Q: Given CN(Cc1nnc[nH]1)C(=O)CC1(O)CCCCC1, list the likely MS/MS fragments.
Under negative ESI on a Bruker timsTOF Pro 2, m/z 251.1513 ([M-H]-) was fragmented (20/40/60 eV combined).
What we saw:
m_z = [72.0444, 81.0323, 111.0671, 153.0784, 251.1511]
abundance = [74, 60, 558, 1000, 134]
CCS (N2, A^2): 179.8
